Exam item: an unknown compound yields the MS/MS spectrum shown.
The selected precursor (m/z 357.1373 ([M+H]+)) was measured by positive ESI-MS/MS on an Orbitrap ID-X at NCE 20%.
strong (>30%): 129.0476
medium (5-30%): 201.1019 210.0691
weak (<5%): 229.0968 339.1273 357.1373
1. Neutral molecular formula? C18H20N4O2S
2. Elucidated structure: CC(=O)NC(Cc1c[nH]c2ccccc12)C(=O)Nc1nc(C)c(C)s1
